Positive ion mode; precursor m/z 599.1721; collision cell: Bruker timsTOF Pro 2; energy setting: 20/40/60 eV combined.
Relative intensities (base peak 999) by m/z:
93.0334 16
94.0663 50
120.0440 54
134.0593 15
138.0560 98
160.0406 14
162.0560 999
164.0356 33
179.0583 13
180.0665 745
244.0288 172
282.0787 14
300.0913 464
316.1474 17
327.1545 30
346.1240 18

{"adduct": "[2M+H]+", "formula": "C13H17NO5S", "fragments": "300.0913 C13H18NO5S+; 180.0665 C9H10NO3+; 162.0560 C9H8NO2+; 138.0560 C7H8NO2+; 120.0440 C7H6NO+", "smiles": "CC(C)(C)S(=O)(=O)CC(=O)Nc1cccc(C(=O)O)c1"}
